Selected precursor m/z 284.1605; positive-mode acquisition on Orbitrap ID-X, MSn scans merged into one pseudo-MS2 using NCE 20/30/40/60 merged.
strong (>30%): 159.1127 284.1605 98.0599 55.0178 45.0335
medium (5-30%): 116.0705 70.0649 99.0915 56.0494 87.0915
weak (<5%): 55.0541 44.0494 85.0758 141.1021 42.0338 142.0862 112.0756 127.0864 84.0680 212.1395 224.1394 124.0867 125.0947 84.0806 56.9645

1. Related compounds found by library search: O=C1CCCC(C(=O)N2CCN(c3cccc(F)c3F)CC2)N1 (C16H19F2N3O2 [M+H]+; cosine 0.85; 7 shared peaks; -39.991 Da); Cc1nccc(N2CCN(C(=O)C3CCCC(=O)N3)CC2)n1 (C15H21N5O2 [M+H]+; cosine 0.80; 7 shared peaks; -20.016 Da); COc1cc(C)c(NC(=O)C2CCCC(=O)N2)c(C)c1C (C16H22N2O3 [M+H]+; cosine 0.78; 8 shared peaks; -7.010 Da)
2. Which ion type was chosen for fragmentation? [M+H]+
3. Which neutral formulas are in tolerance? C13H21N3O4 (+0.1 ppm), C13H27ClFNS (-1.6 ppm), C10H22FN3O5 (-4.0 ppm), C14H22FN3S (+4.9 ppm); 7 CHNOPSFCl formulas within 5 ppm
4. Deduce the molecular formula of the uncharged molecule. C13H21N3O4
5. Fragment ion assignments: 159.1127 C7H15N2O2+, 116.0705 C5H10NO2+, 99.0915 C5H11N2+, 98.0599 C5H8NO+, 70.0649 C4H8N+, 56.0494 C3H6N+, 55.0178 C3H3O+, 45.0335 C2H5O+
6. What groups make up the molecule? amide; lactam; methoxy; piperazine
7. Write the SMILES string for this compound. COCC(=O)N1CCN(C(=O)C2CCCC(=O)N2)CC1
